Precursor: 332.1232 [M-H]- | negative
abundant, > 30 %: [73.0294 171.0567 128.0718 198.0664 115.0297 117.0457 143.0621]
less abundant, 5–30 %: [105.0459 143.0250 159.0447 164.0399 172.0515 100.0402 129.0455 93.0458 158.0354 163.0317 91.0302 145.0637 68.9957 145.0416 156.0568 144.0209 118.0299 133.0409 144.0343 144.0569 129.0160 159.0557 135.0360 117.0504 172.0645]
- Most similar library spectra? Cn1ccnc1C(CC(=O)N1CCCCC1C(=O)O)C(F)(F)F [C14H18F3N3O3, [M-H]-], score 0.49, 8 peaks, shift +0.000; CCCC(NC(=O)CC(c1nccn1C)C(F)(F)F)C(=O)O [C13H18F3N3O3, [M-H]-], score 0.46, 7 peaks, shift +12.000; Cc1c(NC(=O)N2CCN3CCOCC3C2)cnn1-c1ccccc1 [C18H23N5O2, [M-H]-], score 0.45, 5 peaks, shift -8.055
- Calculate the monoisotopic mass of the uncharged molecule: 333.1300
- Formulas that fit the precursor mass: C14H18F3N3O3 (+1.4 ppm), C20H19N3S (+1.5 ppm), C16H25ClFNOS (-7.4 ppm), C14H24ClN3O2S (+8.1 ppm); 52 CHNOPSFCl formulas within 10 ppm
- State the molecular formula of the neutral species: C14H18F3N3O3
- What's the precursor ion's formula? C14H17F3N3O3-
- For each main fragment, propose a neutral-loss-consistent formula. 171.0567 C10H7N2O-; 128.0718 C6H10NO2-; 117.0457 C7H5N2-; 115.0297 C7H3N2-; 73.0294 C3H5O2-
- Known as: 2-[N-cyclopropyl-4,4,4-trifluoro-3-(1-methyl-1H-imidazol-2-yl)butanamido]propanoic acid
- Report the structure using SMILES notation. CC(C(=O)O)N(C(=O)CC(c1nccn1C)C(F)(F)F)C1CC1
- Instrument: Bruker timsTOF Pro 2
- Energy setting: 60 eV
- Collision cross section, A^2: 167.7
